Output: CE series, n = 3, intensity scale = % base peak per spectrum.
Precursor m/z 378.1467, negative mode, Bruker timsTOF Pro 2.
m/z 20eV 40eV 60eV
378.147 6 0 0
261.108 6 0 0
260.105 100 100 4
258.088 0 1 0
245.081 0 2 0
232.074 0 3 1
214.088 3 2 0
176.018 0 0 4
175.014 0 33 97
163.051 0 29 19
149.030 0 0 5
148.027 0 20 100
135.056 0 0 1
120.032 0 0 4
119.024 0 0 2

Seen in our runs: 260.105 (C13H14N3O3-) tops the low-energy scan, 148.027 (C7H4N2O2-) tops the high-energy scan.
1. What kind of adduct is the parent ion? [M-H]-
2. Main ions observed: 260.105 C13H14N3O3-; 175.014 C8H3N2O3-; 163.051 C8H7N2O2-; 148.027 C7H4N2O2-
3. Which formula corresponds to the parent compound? C21H21N3O4
4. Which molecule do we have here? N-(3-methyl-2-oxo-2,3-dihydro-1,3-benzoxazol-6-yl)-1-(2-phenylacetyl)pyrrolidine-2-carboxamide
5. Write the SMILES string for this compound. C1(C(=O)Nc2ccc3c(c2)oc(=O)n3C)CCCN1C(=O)Cc1ccccc1
